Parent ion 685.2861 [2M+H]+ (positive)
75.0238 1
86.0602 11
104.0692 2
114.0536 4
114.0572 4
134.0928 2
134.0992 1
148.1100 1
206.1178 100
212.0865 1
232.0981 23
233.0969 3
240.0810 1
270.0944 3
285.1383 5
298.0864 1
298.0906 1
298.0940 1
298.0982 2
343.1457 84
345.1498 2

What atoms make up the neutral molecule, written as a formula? C16H20F2N2O4
Double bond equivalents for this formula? 7
Structural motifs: amide; lactam; alcohol; benzene ring; morpholine
Q: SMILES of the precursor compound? CCN1C(=O)COC(C(=O)NCC(F)(F)CO)C1c1ccccc1
Instrument: Bruker timsTOF Pro 2
CE: 40 eV
CCS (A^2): 245.5
